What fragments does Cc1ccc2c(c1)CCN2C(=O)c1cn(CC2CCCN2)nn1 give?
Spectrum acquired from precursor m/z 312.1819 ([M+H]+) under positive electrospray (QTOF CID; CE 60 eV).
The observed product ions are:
strong, over 30%: 84.0808 [C5H10N+]
medium, 5 to 30%: 70.0650 [C4H8N+], 77.0389 [C6H5+], 82.0655 [C5H8N+], 105.0698 [C8H9+], 111.0923, 130.0648 [C9H8N+], 131.0731 [C9H9N+], 143.0735 [C10H9N+], 144.0801 [C10H10N+], 151.0872
weak, up to 5%: 117.0584 [C8H7N+]
Ion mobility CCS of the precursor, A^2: 178.9
